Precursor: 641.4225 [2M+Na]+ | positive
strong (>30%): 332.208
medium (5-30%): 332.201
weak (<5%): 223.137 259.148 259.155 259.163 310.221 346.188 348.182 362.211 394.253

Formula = C15H27N5O2
Smiles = CCCn1c(C)nnc1CN1CCCC(O)(CC(=O)NC)C1
Instrument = Bruker timsTOF Pro 2
Collision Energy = 40 eV
Ccs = 251.0
